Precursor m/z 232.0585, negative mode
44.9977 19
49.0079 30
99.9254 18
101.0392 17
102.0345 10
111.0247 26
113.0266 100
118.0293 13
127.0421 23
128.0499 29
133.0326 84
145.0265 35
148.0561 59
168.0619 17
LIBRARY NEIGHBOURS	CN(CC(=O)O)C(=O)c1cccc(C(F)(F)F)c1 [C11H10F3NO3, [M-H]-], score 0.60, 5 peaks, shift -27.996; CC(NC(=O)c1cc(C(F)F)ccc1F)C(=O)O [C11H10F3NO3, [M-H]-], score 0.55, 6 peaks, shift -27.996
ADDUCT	[M-H]-
FORMULA	C10H10F3NO2
PRECURSOR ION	C10H9F3NO2-
GROUPS	carboxylic acid, secondary amine, benzene ring, trifluoromethyl
SMILES	CNC(C(=O)O)c1ccc(C(F)(F)F)cc1
INSTRUMENT	Orbitrap ID-X
COLLISION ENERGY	NCE 60
